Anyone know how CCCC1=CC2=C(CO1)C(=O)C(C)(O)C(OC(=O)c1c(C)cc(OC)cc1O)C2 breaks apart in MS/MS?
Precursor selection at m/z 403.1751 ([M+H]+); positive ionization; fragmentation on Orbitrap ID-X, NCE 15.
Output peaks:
|Product m/z|RA|Annotation|
|:-:|:-:|:-:|
|165.0550|100|C9H9O3+|
|203.1072|2|C13H15O2+|
|221.1179|22|C13H17O3+|
